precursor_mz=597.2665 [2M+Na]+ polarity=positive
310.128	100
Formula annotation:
C14H17N5O2
Can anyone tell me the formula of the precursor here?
C28H34N10NaO4+
What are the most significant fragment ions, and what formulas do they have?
310.128 C14H17N5NaO2+
Which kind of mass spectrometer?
Bruker timsTOF Pro 2
CE:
40 eV
CCS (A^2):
265.8
